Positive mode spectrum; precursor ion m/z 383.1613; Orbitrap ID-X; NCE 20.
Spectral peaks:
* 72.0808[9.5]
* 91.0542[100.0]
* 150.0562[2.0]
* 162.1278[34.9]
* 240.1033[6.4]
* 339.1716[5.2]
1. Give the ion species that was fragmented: [M+H]+
2. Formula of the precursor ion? C18H24FN2O6+
3. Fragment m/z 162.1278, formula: C11H16N+
4. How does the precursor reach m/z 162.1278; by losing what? C7H8FNO6
5. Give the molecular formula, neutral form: C18H23FN2O6
6. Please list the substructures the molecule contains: carboxylic acid, amide, ketone, carbamate, benzene ring
7. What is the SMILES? CC(C)C(NC(=O)OCc1ccccc1)C(=O)NC(CC(=O)O)C(=O)CF
